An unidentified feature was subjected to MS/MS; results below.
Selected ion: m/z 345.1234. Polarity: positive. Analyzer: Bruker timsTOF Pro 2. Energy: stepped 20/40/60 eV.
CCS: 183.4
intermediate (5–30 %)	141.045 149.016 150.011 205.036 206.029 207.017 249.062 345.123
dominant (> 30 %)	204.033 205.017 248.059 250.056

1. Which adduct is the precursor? [M+H]+
2. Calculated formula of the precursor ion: C16H18ClN6O+
3. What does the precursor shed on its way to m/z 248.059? C4H7N3
4. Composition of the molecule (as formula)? C16H17ClN6O
5. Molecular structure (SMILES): CCc1nncn1CCNC(=O)c1cc(-c2ccccc2Cl)[nH]n1
